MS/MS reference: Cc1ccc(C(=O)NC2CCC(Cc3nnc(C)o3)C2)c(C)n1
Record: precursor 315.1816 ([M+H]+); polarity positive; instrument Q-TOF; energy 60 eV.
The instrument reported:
77.0395 351 C6H5+
79.0551 299 C6H7+
106.0659 999 C7H8N+
108.0817 29 C7H10N+
134.0608 204 C8H8NO+
Collision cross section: 176.3
